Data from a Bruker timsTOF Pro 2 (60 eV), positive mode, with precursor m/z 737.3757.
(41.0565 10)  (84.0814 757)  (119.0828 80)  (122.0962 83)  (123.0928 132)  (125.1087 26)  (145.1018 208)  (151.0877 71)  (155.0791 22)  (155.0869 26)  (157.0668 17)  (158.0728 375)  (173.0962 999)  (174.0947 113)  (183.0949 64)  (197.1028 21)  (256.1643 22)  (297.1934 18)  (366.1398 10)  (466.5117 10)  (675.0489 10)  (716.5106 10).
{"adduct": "[2M+H]+", "neutral_mass": "368.1848", "formula": "C20H24N4O3", "fragments": "173.0962 C12H13O+; 145.1018 C11H13+; 84.0814 C5H10N+", "diagnostic_ions": "84.0814 = tetrahydropyridinium (piperidine type)", "smiles": "Cc1ccc(C2CC2C(=O)N2CCCC(n3cc(C(=O)O)nn3)C2)cc1C"}
